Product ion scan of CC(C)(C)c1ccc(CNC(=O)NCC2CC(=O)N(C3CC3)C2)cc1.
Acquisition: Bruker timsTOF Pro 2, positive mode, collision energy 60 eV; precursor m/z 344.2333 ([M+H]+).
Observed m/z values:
strong (>30%): 117.070 119.086 132.094
medium (5-30%): 91.055 104.062 105.070 107.086 115.054 131.086 147.117
weak (<5%): 79.054 98.060
CCS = 181.3
